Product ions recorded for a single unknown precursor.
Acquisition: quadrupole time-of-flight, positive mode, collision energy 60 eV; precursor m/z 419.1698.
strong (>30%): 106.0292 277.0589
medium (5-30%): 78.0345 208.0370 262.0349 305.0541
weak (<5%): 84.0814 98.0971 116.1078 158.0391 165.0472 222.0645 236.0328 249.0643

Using [M+H]+, the arithmetic 419.1698 - 1.0073 gives 418.1625 Da for M.
Q: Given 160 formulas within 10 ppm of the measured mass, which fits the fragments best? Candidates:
C16H19FN10O3 -0.1 ppm, 92%
C14H21F3N10S +0.4 ppm, 92%
C22H25F2N2O2P +0.8 ppm, 98%
C21H21F3N4O2 +2.1 ppm, 100%
Result: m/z 222.0645 explained (C13H8N3O+, C21H21F3N4O2); not explained (C22H25F2N2O2P).
Top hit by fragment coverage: C21H21F3N4O2 [+2.1 ppm, RDBE 12]
Breaking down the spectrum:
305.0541 C15H8F3N2O2+, loss of C6H14N2
277.0589 C14H8F3N2O+, loss of C7H14N2O
262.0349 C13H5F3N2O+, loss of C8H17N2O
249.0643 C13H8F3N2+, loss of C8H14N2O2
106.0292 C6H4NO+, loss of C15H18F3N3O
98.0971 C6H12N+, loss of C15H10F3N3O2
Substructures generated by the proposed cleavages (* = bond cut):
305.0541 *C(=O)c1cc(-c2cccc(C(F)(F)F)c2)nc2onc(C)c12
277.0589 *c1cc(-c2cccc(C(F)(F)F)c2)nc2onc(C)c12
262.0349 *c1cc(-c2cccc(C(F)(F)F)c2)nc2onc(*)c12
98.0971 *CC(C*)CN(C)C
Structure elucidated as c1ccc(C(F)(F)F)cc1-c1cc(C(=O)N2CC(CN(C)C)C2)c2c(C)noc2n1; its formula is C21H21F3N4O2.
